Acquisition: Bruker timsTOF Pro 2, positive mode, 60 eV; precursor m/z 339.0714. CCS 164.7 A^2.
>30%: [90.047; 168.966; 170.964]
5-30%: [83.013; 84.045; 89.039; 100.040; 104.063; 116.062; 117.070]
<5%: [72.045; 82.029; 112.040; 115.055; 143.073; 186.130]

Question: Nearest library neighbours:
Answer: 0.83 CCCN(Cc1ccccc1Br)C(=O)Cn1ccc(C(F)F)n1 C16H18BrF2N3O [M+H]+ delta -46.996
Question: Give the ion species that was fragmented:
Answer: [M+H]+
Question: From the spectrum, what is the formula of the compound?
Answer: C15H19BrN2O2
Question: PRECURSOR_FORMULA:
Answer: C15H20BrN2O2+
Question: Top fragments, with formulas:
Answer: 117.070 C9H9+, 116.062 C9H8+, 100.040 C4H6NO2+, 84.045 C4H6NO+, 83.013 C4H3O2+
Question: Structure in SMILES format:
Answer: CC(C)(CNC(=O)C1CNC(=O)C1)c1cccc(Br)c1
